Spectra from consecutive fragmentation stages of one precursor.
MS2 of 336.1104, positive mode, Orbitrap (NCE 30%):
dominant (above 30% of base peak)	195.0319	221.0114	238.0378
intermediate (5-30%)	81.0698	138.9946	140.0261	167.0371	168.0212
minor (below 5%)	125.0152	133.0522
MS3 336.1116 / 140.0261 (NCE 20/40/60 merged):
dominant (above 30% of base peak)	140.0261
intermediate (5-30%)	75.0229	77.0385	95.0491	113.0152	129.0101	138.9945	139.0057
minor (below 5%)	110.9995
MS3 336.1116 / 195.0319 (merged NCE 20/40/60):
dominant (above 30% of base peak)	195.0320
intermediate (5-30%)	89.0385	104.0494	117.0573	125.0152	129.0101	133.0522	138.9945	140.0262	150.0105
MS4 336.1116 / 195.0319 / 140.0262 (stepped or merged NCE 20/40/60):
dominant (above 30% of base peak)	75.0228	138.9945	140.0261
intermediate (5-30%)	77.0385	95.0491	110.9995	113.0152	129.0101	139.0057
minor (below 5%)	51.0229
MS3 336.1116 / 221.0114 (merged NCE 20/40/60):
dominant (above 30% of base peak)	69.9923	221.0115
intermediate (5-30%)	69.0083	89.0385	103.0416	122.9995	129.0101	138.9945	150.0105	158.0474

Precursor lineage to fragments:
C16H19ClN3O3+, minus C7H11NO2 gives C9H8ClN2O+, minus C2HNO gives C7H7ClN+
C16H19ClN3O3+, minus C6H13NO gives C10H6ClN2O2+
Precursor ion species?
[M+H]+
Anyone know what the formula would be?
C16H18ClN3O3
Candidate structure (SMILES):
O=C(Nc1cc(-c2cccc(Cl)c2)on1)NC1CCC(O)CC1
